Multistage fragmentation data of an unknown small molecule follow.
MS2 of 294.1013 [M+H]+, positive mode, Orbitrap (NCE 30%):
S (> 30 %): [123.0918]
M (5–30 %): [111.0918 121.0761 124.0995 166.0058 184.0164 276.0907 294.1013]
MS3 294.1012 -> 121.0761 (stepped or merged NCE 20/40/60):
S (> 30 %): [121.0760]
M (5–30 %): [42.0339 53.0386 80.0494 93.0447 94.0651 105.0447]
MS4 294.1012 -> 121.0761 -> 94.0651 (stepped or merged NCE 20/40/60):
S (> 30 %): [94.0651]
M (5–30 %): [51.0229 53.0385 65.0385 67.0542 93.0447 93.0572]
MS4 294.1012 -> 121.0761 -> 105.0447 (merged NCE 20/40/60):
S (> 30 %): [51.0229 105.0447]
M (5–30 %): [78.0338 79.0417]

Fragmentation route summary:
C14H17ClN3O2+ -(C7H8ClNO2)-> C7H9N2+ -(CHN)-> C6H8N+
C14H17ClN3O2+ -(C7H8ClNO2)-> C7H9N2+ -(CH4)-> C6H5N2+
Formula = C14H16ClN3O2
Smiles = CCc1nn(C)cc1CNc1ccc(Cl)c(C(=O)O)c1
